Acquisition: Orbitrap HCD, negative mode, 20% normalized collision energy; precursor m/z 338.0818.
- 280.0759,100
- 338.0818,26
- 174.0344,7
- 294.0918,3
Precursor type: [M-H]-. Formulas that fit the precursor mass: C11H19Cl2F4N3 (-0.4 ppm), C14H17N3O5S (+0.5 ppm), C11H21ClF3NO3S (+2.4 ppm), C15H10FN7O2 (+3.2 ppm), C13H22ClNO5S (-4.9 ppm); 47 CHNOPSFCl formulas within 5 ppm. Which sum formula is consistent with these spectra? C14H17N3O5S. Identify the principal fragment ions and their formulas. 294.0918 C13H16N3O3S-; 280.0759 C12H14N3O3S-; 174.0344 C5H8N3O2S-. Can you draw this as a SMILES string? Cc1cnn(C)c1S(=O)(=O)NCc1cccc(OCC(=O)O)c1.
